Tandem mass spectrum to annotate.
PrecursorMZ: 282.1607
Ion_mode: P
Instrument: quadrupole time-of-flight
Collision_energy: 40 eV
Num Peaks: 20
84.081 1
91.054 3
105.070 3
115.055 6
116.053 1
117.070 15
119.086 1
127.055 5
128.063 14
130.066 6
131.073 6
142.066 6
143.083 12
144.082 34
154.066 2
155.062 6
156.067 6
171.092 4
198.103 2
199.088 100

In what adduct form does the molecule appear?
[M+H]+
Molecular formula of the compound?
C17H19N3O
Does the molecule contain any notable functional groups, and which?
amide, benzene ring, pyrazole
Molecular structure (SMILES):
c1cc(C)cc(C)c1-c1cc(C(=O)N2CC3(CC3)C2)n[nH]1
